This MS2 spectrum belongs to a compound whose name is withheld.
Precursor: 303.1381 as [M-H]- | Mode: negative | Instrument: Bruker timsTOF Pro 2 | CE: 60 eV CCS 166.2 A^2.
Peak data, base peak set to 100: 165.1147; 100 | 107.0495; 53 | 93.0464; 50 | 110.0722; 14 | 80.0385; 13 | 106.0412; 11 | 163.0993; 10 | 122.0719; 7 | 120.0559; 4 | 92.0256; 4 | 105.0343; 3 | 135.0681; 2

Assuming [M-H]-, what neutral mass results? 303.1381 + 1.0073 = 304.1454 Da.
30 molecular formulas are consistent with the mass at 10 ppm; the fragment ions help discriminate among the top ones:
C16H21ClN4 -0.3 ppm, 100%
C14H17FN6O +1.9 ppm, 100%
C14H20N6S -5.4 ppm, 100%
C17H16N6 +5.7 ppm, 100%
C14H17FN6O or C17H16N6? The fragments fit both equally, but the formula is C14H17FN6O (+1.9 ppm, RDBE 9).
Consistent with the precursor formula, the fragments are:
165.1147 C8H13N4-, loss of C6H3FN2O
163.0993 C8H11N4-, loss of C6H5FN2O
122.0719 C6H8N3-, loss of C8H8FN3O
120.0559 C6H6N3-, loss of C8H10FN3O
110.0722 C5H8N3-, loss of C9H8FN3O
106.0412 C5H4N3-, loss of C9H12FN3O
80.0385 C4H4N2-, loss of C10H12FN4O
Annotated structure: N-(3-fluoropyridin-4-yl)-3-(1H-imidazol-2-yl)-4-methylpiperazine-1-carboxamide (C14H17FN6O), C1CN(C)C(c2ncc[nH]2)CN1C(=O)Nc1ccncc1F
